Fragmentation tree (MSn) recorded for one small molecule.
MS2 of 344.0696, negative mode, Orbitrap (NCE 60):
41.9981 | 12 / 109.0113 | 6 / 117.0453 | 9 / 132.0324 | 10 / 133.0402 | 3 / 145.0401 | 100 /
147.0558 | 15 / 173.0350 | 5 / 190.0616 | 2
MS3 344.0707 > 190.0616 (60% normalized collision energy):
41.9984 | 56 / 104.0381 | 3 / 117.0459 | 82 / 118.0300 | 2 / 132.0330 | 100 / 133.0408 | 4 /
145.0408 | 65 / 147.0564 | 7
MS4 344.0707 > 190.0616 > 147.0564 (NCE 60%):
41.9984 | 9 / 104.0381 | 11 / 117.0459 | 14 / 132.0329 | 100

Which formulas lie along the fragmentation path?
C16H14N3O4S- -(C7H6O2S)-> C9H8N3O2- -(CHNO)-> C8H7N2O-
Question: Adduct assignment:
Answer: [M-H]-
Question: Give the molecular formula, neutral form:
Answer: C16H15N3O4S
Question: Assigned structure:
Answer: O=C(O)CC(NC(=O)Cn1c(=O)[nH]c2ccccc21)c1cccs1
